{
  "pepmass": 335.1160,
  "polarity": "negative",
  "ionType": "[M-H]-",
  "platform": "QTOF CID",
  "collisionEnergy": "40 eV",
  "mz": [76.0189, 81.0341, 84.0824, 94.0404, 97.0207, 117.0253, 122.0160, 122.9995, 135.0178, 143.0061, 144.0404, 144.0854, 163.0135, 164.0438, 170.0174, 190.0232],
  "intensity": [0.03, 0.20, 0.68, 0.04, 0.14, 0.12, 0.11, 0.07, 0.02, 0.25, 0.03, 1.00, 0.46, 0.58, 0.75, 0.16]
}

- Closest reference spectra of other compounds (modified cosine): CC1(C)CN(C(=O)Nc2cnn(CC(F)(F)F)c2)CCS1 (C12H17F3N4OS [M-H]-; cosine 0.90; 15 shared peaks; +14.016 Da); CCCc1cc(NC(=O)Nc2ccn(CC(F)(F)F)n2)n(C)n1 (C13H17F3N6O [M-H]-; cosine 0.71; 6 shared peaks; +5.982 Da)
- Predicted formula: C13H19F3N4OS
- Structure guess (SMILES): CC(C)C1CN(C(=O)Nc2cnn(CC(F)(F)F)c2)CCS1
- Record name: 2-(propan-2-yl)-N-[1-(2,2,2-trifluoroethyl)-1H-pyrazol-4-yl]thiomorpholine-4-carboxamide
